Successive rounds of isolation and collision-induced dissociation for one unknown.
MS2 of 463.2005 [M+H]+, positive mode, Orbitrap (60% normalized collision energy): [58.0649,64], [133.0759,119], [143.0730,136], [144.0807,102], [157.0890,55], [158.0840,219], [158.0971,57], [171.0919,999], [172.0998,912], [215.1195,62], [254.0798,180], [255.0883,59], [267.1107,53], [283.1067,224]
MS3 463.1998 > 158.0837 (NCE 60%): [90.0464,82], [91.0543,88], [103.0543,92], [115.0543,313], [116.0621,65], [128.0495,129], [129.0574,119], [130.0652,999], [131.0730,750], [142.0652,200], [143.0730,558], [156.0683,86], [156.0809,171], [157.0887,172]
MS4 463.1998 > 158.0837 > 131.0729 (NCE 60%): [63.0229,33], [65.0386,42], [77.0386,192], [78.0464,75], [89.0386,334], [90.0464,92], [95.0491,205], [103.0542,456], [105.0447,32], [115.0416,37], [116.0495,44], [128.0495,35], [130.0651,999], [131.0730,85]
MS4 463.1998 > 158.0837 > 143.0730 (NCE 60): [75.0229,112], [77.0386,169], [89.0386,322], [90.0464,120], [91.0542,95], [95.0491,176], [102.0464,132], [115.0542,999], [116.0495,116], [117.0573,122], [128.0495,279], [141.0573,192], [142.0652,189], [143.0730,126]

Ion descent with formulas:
C25H27F4N2O2+ -(C15H17F4O2)-> C10H10N2+ -(CHN)-> C9H9N+
C25H27F4N2O2+ -(C15H17F4O2)-> C10H10N2+ -(HN)-> C10H9N+
Q: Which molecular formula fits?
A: C25H26F4N2O2
Q: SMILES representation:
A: c1cc(NCC(O)(CC(C)(C)c2cc(F)cc3c2OCC3)C(F)(F)F)c2ccc(C)nc2c1
Q: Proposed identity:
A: Mapracorat
